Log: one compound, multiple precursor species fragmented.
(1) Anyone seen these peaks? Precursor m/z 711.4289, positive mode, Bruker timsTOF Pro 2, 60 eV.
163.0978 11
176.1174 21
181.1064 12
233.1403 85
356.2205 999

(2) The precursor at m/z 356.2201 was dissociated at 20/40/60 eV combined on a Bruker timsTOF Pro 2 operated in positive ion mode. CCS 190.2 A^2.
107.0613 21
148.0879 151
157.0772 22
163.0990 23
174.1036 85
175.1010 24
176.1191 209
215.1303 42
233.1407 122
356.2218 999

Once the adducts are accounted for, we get 355.2108 from 711.4289 as [2M+H]+, 355.2128 from 356.2201 as [M+H]+.
{"formula": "C18H25N7O", "fragments": "from the [2M+H]+ precursor, 356.2205 C18H26N7O+, 233.1403 C12H17N4O+", "smiles": "CCc1nccc(NC2CCN(c3nc(C(=O)NC)nc(C)c3C)C2)n1"}
